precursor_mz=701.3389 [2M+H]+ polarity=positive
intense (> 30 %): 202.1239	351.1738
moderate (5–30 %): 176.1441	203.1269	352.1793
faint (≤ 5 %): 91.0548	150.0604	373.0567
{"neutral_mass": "350.1664", "formula": "C18H26N2O3S", "rdbe": "7", "smiles": "O=C(NC1CCCS(=O)(=O)C1)N1CCCCC1Cc1ccccc1", "instrument": "Bruker timsTOF Pro 2", "collision_energy": "20/40/60 eV combined", "ccs": "252.4"}
